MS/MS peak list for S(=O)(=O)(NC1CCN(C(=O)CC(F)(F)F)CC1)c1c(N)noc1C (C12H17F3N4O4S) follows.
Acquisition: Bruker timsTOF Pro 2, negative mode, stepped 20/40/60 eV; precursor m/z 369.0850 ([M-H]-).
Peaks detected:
> 30 %	189.0847 [C8H11F2N2O-], 259.0875 [C9H15N4O3S-], 349.0781 [C12H15F2N4O4S-], 369.0846 [C12H16F3N4O4S-]
5–30 %	121.0770 [C7H9N2-], 149.0722, 163.0548 [C5H11N2O2S-], 169.0787 [C8H10FN2O-]
